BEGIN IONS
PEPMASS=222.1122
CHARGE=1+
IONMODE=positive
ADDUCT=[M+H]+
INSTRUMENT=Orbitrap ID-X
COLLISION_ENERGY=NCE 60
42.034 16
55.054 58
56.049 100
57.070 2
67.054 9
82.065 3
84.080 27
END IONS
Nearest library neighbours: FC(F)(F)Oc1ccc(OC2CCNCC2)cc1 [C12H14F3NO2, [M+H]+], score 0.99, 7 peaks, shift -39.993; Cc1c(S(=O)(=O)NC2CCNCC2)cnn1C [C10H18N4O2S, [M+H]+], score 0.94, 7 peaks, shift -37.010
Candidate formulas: C10H17F2NS (-0.2 ppm), C12H15NO3 (-1.2 ppm), C7H16ClN5O (+2.6 ppm), C6H16N5O2P (+3.4 ppm)
Predicted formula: C12H15NO3
What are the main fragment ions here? 84.080 C5H10N+; 56.049 C3H6N+; 55.054 C4H7+
If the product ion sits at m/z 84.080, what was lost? C7H6O3
Do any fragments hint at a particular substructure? 84.080 = tetrahydropyridinium (piperidine type), 57.070 = butyl cation
Structure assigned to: 4-(4-piperidinyloxy)benzoic acid
Proposed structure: c1cc(C(=O)O)ccc1OC1CCNCC1
